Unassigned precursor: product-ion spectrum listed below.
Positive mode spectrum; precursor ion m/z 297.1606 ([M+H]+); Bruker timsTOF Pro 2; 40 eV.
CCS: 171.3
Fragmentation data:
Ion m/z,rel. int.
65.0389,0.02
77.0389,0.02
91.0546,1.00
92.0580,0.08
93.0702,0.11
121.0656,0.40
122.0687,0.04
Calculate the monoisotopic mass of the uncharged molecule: 296.1525. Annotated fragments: 121.0656 C8H9O+; 93.0702 C7H9+; 91.0546 C7H7+. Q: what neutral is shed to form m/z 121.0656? C10H12N2O. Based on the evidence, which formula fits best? C18H20N2O2. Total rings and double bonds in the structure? 10. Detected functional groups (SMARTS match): alcohol; methoxy; tertiary amine; nitrile; benzene ring. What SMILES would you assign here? COc1ccccc1CN(CCO)Cc1ccc(C#N)cc1.
